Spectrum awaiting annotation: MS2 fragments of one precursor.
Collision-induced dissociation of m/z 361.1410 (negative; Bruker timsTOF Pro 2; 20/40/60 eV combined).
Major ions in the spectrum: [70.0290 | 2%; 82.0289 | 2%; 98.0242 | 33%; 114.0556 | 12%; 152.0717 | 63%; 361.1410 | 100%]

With [M-H]- as the ion type, we get M = 361.1410 + 1.0073 = 362.1483.
Accurate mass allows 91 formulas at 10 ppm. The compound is C18H22N2O6 (+1.4 ppm, 9 rings plus double bonds).
Fragment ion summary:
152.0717 C8H10NO2-, loss of C10H11NO4
114.0556 C5H8NO2-, loss of C13H13NO4
98.0242 C4H4NO2-, loss of C14H17NO4
The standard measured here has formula C18H22N2O6 and structure COc1cc(OC)cc(N2CC(C(=O)N3CCC(C(=O)O)C3)CC2=O)c1.
